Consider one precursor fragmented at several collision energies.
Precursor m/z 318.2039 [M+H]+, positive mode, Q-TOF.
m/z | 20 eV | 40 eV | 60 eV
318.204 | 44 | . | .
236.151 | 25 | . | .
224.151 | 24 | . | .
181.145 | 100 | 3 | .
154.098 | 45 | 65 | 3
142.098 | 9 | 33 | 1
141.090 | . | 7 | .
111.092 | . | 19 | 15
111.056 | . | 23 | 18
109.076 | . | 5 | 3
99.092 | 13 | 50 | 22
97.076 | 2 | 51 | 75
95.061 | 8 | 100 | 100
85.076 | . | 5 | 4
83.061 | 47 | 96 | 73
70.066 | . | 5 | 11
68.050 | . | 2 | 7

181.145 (C9H17N4+) dominates at low energy and 95.061 (C5H7N2+) at high energy.
{"fragments": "236.151 C11H18N5O+, 224.151 C10H18N5O+, 181.145 C9H17N4+, 154.098 C7H12N3O+, 142.098 C6H12N3O+, 111.092 C6H11N2+, 111.056 C5H7N2O+, 99.092 C5H11N2+", "formula": "C15H23N7O", "smiles": "Cn1ccnc1C1CN(C(=O)NCc2c[nH]nc2C)CCN1C"}
